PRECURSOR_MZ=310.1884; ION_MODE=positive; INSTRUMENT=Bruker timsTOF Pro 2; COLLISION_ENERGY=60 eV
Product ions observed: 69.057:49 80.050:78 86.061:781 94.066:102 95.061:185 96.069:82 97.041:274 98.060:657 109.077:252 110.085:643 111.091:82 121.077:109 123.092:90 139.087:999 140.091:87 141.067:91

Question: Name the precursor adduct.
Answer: [M+H]+
Question: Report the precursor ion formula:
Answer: C14H24N5O3+
Question: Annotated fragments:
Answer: 139.087 C7H11N2O+; 98.060 C5H8NO+; 86.061 C4H8NO+
Question: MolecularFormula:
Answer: C14H23N5O3
Question: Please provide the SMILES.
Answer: CNC(=O)NCCC(=O)N1CCOCC1c1c(C)n[nH]c1C
